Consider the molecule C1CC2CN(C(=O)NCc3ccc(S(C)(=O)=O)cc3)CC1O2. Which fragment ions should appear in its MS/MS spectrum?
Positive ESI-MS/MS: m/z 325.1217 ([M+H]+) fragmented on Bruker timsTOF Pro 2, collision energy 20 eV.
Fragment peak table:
96.081:21[C6H10N+] 114.092:100[C6H12NO+] 140.071:35[C7H10NO2+] 186.059:3[C8H12NO2S+] 209.075:4[C10H13N2OS+] 307.111:4[C15H19N2O3S+] 325.122:91[C15H21N2O4S+]
Collision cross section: 182.4
